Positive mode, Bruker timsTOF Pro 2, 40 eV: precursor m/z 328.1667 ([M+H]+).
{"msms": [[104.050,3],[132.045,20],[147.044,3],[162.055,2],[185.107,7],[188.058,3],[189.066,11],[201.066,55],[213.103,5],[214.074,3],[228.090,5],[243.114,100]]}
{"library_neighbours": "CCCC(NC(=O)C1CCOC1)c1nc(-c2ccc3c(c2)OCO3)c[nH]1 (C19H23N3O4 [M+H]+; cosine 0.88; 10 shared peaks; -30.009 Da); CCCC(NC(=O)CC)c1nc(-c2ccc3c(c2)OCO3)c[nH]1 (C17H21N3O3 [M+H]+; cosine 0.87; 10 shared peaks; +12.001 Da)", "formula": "C18H21N3O3", "fragments": "243.114 C14H15N2O2+, 228.090 C13H12N2O2+, 214.074 C12H10N2O2+, 213.103 C13H13N2O+, 201.066 C11H9N2O2+, 189.066 C10H9N2O2+, 185.107 C12H13N2+, 104.050 C7H6N+", "smiles": "c1(-c2ccc3c(c2)OCO3)c[nH]c(C(CCC)NC(=O)C2CC2)n1"}
